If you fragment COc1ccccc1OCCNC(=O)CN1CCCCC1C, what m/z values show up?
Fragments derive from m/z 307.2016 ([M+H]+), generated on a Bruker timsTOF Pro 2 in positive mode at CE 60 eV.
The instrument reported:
112.1129 100% C7H14N+
84.0811 10% C5H10N+
83.0856 8% C6H11+
91.0549 3% C7H7+
69.0702 3% C5H9+
70.0655 2% C4H8N+
Collision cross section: 172.1
